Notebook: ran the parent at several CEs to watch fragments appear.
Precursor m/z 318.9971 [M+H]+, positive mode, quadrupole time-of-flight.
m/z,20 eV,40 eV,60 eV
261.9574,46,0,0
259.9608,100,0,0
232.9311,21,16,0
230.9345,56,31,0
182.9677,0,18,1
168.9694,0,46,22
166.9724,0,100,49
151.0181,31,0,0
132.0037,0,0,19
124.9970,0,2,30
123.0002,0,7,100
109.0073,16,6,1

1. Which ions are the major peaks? 259.9608 C9H7ClNO2S2+, 230.9345 C8H4ClO2S2+, 166.9724 C8H4ClS+, 132.0037 C8H4S+
2. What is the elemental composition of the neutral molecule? C11H11ClN2O3S2
3. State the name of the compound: 3-(5-chloro-1-benzothiophene-2-sulfonamido)propanamide
4. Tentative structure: NC(=O)CCNS(=O)(=O)c1cc2cc(Cl)ccc2s1
